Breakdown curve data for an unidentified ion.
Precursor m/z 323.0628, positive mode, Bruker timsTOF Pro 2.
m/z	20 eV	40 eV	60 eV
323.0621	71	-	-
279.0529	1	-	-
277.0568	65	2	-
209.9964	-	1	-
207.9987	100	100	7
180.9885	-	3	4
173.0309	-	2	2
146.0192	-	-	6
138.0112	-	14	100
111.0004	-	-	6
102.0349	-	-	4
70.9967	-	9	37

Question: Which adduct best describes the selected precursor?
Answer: [M+H]+
Question: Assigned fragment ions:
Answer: 277.0568 C14H14ClN2S+; 207.9987 C10H7ClNS+
Question: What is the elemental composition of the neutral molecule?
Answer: C15H15ClN2O2S
Question: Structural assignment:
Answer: C1(C(=O)O)CCCN1Cc1csc(-c2ccc(Cl)cc2)n1
